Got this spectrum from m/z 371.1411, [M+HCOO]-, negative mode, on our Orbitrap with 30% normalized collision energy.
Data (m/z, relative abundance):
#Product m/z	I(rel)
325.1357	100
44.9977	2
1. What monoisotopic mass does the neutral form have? 326.1431
2. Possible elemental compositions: C19H19FN2O2 (-0.5 ppm), C11H23FN4O4S (+1.5 ppm), C12H19FN8S (-2.6 ppm); 22 CHNOPSFCl formulas within 5 ppm
3. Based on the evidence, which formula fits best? C19H19FN2O2
4. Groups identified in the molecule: amide, benzene ring, pyrrolidine, aryl fluoride
5. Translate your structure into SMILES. c1(F)cccc(C(=O)Nc2ccc(CC(=O)N3CCCC3)cc2)c1
